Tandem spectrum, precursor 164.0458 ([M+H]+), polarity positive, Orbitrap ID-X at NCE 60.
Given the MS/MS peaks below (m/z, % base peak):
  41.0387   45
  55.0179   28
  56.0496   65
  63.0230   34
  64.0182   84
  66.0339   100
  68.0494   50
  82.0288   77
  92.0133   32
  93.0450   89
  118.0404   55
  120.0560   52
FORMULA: C7H5N3O2
NAME: pyrrolo[2,1-f][1,2,4]triazine-7-carboxylic acid
SMILES: O=C(O)c1ccc2cncnn12
